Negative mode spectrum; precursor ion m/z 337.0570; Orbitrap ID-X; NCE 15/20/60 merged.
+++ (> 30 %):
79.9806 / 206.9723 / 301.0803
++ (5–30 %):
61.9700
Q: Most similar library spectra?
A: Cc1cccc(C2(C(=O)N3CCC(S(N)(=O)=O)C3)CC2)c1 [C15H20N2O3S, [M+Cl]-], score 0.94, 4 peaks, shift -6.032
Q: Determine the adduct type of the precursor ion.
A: [M+Cl]-
Q: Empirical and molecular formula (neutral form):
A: C11H18N4O2S2
Q: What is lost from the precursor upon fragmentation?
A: ClH (hydrogen chloride) to 301.0803
Q: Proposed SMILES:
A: NS(=O)(=O)CC1CCCN(c2nc(C3CC3)ns2)C1
